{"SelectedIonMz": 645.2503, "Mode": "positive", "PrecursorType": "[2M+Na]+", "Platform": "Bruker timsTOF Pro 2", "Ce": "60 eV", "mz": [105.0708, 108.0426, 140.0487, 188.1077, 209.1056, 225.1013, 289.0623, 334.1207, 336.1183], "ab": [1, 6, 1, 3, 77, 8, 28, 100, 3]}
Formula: C14H21N3O3S
Fragments: 209.1056 C12H14N2Na+, 108.0426 C4H7NNaO+
Smiles: CN(C)S(=O)(=O)NCc1ccccc1CN1CCCC1=O
Name: 1-[(2-{[(dimethylsulfamoyl)amino]methyl}phenyl)methyl]pyrrolidin-2-one
